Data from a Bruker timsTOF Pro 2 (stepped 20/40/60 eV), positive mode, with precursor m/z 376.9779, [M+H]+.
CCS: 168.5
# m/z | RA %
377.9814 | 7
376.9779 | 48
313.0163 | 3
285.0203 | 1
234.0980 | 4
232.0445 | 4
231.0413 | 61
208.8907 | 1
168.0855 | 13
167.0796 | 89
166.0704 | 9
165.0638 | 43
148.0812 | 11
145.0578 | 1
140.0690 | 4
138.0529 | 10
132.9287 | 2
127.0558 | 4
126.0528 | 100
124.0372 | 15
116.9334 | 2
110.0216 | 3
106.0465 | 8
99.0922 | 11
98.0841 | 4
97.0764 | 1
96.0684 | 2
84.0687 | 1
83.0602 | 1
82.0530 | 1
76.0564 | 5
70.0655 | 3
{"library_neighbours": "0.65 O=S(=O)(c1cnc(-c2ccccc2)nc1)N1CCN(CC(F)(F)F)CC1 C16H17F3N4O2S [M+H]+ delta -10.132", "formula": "C10H12BrF3N2O3S", "precursor_ion": "C10H13BrF3N2O3S+", "fragments": "231.0413 C6H10F3N2O2S+, 167.0796 C6H10F3N2+, 126.0528 C4H7F3N+", "smiles": "O=S(=O)(c1ccc(Br)o1)N1CCN(CC(F)(F)F)CC1"}
